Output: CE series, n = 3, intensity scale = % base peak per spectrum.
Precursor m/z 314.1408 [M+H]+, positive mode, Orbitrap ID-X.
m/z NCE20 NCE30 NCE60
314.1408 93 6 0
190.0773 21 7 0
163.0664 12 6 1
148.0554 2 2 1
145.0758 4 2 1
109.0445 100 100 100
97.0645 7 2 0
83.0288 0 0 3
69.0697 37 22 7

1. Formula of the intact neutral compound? C16H16FN5O
2. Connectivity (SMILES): Fc1cccc(Cn2cc(-c3noc(C4CCCC4)n3)nn2)c1
3. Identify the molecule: 5-CYCLOPENTYL-3-{1-[(3-FLUOROPHENYL)METHYL]-1H-1,2,3-TRIAZOL-4-YL}-1,2,4-OXADIAZOLE
